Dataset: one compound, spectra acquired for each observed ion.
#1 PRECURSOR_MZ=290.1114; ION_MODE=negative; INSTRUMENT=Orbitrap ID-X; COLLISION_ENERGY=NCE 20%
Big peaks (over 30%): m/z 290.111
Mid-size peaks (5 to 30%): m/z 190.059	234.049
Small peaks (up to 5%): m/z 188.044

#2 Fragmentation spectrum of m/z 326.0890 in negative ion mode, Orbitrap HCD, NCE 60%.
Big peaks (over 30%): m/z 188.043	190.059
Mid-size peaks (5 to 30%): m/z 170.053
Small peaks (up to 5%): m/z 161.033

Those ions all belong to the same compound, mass 291.1187 from 290.1114 as [M-H]-, 291.1196 from 326.0890 as [M+Cl]-.
1. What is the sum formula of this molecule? C12H16F3N3O2
2. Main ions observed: from the [M+Cl]- precursor, 161.033 C6H4F3N2-
3. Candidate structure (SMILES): CC(C)(C)OC(=O)N1CCc2c(C(F)(F)F)n[nH]c2C1
